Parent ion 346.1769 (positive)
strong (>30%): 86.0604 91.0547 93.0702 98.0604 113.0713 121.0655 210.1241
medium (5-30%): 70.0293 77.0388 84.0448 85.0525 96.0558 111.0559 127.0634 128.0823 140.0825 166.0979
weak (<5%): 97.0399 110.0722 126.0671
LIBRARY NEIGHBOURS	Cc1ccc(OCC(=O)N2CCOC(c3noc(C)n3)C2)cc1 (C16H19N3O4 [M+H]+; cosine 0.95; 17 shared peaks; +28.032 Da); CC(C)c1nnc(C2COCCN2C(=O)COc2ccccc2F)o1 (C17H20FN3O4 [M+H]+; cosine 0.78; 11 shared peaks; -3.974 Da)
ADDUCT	[M+H]+
CANDIDATE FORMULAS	C18H29ClFNS (+0.9 ppm), C18H23N3O4 (+2.2 ppm), C9H28N7O3PS (-4.6 ppm), C16H20FN7O (-5.0 ppm), C17H26F2NO2P (+7.8 ppm); 47 CHNOPSFCl formulas within 10 ppm
FORMULA	C18H23N3O4
FRAGMENTS	210.1241 C10H16N3O2+; 127.0634 C6H9NO2+; 121.0655 C8H9O+; 113.0713 C5H9N2O+; 98.0604 C5H8NO+; 93.0702 C7H9+; 91.0547 C7H7+; 86.0604 C4H8NO+
DIAGNOSTIC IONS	77.0388 = phenyl
SMILES	C1COC(c2noc(C(C)C)n2)CN1C(=O)COc1ccc(C)cc1
INSTRUMENT	Bruker timsTOF Pro 2
COLLISION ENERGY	40 eV
CCS	184.8
